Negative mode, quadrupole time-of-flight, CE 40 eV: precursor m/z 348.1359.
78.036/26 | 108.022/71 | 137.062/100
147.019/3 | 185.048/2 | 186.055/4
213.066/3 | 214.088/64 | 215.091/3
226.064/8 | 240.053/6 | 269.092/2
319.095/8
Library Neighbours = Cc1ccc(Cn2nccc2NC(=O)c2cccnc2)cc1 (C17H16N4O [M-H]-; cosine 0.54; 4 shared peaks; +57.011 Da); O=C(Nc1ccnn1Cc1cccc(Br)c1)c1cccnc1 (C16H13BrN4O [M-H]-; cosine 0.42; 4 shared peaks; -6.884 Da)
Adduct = [M-H]-
Candidate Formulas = C20H19N3O3 (+1.5 ppm), C17H26ClF2NS (-3.1 ppm), C18H24NO4P (-3.2 ppm); 65 CHNOPSFCl formulas within 10 ppm
Formula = C20H19N3O3
Fragments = 214.088 C13H12NO2-; 137.062 C8H9O2-; 78.036 C5H4N-
Rdbe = 13
Smiles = CCOc1ccc(Oc2cc(CNC(=O)c3ccncc3)ccn2)cc1
